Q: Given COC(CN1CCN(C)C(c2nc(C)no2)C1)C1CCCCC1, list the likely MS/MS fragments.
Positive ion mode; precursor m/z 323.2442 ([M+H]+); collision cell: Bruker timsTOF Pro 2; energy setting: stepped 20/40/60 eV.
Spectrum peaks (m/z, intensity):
**+++ (above 30% of base peak)** 239.213 [C14H27N2O+]
**++ (5-30%)** 97.077 [C5H9N2+]	98.085 [C5H10N2+]	124.101 [C7H12N2+]	207.187 [C13H23N2+]	323.245 [C17H31N4O2+]
**+ (below 5%)** 83.062 [C4H7N2+]	95.086 [C7H11+]	111.093 [C6H11N2+]
